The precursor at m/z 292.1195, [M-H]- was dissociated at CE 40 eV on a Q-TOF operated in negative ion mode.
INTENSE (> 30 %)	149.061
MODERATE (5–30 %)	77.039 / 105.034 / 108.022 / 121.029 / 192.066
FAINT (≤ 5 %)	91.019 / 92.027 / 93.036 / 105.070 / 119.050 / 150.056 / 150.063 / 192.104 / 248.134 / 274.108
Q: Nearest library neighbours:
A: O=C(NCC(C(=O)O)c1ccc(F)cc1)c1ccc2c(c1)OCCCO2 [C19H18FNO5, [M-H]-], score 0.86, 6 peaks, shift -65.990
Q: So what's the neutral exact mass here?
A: 293.1263
Q: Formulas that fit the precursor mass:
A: C8H19N7O3S (-0.8 ppm), C15H19NO5 (+1.5 ppm), C8H17ClFN9 (-4.0 ppm), C10H19F4NO4 (+6.0 ppm), C16H20FNOS (+6.2 ppm); 22 CHNOPSFCl formulas within 10 ppm
Q: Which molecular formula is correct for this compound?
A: C15H19NO5
Q: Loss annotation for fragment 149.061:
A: C6H9NO3
Q: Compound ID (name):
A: 4-[(3,4-dihydro-2H-1,5-benzodioxepin-7-yl)formamido]-3-methylbutanoic acid
Q: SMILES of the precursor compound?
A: CC(CNC(=O)c1ccc2c(c1)OCCCO2)CC(=O)O
